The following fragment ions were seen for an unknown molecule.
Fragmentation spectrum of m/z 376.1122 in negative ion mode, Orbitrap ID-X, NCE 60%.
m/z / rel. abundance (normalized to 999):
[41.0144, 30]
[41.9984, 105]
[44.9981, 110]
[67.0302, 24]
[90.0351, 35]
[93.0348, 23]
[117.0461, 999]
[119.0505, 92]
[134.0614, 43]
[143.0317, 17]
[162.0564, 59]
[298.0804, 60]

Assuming [M+HCOO]-, subtracting the adduct gives 376.1122 - 44.9982 = 331.1140 Da for the neutral.
Taking C17H15F2N3O2 from the 30 candidates at 5 ppm (+2.3 ppm error, RDBE 11).
Candidate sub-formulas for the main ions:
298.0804 C16H10F2N3O-, loss of C2H6O3
162.0564 C9H8NO2-, loss of C9H8F2N2O2
119.0505 C8H7O-, loss of C10H9F2N3O3
117.0461 C7H5N2-, loss of C11H11F2NO4
41.9984 CNO-, loss of C17H16F2N2O3; cyanate
Fragments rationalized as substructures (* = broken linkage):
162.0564 *Oc1cccc(C(C)NC(*)=O)c1
119.0505 *Oc1cccc(C(*)C)c1
117.0461 *c1ccc2cncn2c1
Everything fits CC(NC(=O)c1ccc2cncn2c1)c1cccc(OC(F)F)c1, a C17H15F2N3O2 molecule.
